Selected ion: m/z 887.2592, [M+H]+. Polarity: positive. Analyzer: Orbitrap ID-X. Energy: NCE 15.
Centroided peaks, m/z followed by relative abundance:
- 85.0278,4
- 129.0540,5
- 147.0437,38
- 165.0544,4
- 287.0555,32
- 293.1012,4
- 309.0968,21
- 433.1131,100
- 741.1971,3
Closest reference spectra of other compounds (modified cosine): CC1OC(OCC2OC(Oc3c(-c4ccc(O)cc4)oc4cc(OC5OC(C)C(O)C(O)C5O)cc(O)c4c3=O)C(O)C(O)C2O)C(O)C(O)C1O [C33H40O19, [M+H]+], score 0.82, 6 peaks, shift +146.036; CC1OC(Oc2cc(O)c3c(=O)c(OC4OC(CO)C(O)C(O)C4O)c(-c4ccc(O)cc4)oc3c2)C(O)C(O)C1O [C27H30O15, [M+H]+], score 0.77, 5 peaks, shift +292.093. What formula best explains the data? C42H46O21. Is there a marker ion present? 147.0437 = coumaroyl acylium. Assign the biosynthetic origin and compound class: Shikimates and Phenylpropanoids > Flavonoids. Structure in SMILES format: c1(-c2ccc(O)cc2)oc2cc(OC3OC(C)C(O)C(O)C3O)cc(O)c2c(=O)c1OC1OC(COC2OC(C)C(O)C(O)C2O)C(OC(=O)C=Cc2ccc(O)cc2)C(O)C1O.
